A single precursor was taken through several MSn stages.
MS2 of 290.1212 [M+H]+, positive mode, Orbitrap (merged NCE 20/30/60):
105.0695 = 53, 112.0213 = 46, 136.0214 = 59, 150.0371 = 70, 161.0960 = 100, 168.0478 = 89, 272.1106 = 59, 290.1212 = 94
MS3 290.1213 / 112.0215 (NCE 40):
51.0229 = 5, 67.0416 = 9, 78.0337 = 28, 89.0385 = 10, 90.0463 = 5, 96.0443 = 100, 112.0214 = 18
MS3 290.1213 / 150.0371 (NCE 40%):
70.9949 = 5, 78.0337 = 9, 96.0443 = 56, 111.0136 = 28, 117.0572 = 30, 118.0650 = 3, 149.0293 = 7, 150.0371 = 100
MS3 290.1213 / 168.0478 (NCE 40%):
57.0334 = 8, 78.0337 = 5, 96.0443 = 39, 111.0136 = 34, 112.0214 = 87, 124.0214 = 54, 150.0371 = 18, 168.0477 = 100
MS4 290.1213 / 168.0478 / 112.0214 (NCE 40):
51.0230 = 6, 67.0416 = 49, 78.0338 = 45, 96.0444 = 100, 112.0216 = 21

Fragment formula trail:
C16H20NO2S+, minus C11H14O2 gives C5H6NS+
C16H20NO2S+, minus C8H12O2 gives C8H8NS+
C16H20NO2S+, minus C8H10O gives C8H10NOS+, minus C3H4O gives C5H6NS+
formula: C16H19NO2S
smiles: Cc1cccc(C)c1OCC(O)CSc1ccccn1
